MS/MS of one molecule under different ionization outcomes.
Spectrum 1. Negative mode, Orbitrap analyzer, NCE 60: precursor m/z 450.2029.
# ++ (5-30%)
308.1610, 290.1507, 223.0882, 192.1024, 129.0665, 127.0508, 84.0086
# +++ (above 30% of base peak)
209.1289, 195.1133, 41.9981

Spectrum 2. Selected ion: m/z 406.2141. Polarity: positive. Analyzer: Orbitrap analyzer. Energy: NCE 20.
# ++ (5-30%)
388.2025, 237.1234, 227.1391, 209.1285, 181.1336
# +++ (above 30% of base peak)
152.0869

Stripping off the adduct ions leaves 405.2047 from 450.2029 as [M+HCOO]-; 405.2068 from 406.2141 as [M+H]+.
{"formula": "C21H28FN3O4", "fragments": "from the [M+HCOO]- precursor, 209.1289 C11H17N2O2-; 195.1133 C10H15N2O2-; 192.1024 C11H14NO2-; 129.0665 C5H9N2O2-; 41.9981 CNO-", "smiles": "CC1CC(C)CC2(C1)NC(=O)N(CC(=O)NC(C)C(O)c1ccc(F)cc1)C2=O"}
